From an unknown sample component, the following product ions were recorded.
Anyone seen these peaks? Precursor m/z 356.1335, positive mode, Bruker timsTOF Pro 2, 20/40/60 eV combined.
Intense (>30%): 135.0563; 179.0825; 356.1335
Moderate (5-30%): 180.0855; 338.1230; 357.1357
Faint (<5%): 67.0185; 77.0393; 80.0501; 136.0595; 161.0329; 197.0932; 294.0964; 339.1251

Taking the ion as [M+H]+, the neutral mass is 356.1335 - 1.0073 = 355.1262 Da.
Exam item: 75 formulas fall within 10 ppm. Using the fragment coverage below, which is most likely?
C12H17F4N5O3 -1.5 ppm, 95%
C15H16F3N5O2 +1.7 ppm, 93%
C12H23ClFN5O2S +4.8 ppm, 96%
C17H17N5O4 -5.2 ppm, 95%
C11H23FN5O3PS +5.3 ppm, 96%
Explained-intensity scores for C15H16F3N5O2 and C12H23ClFN5O2S are indistinguishable; the molecular formula is C15H16F3N5O2 (+1.7 ppm, RDBE 9).
Here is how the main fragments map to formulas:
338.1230 C15H15F3N5O+, loss of water (H2O)
294.0964 C13H11F3N5+, loss of C2H6O2
179.0825 C9H11N2O2+, loss of C6H6F3N3
Bond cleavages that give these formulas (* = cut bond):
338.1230 *C(C)Cc1c(C(=O)NCc2nccc(C(F)(F)F)n2)n[nH]c1C(*)C
179.0825 *C(=O)c1n[nH]c2c1CC(C)OC2C
The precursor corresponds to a C15H16F3N5O2 species with structure CC1Cc2c(C(=O)NCc3nccc(C(F)(F)F)n3)n[nH]c2C(C)O1.
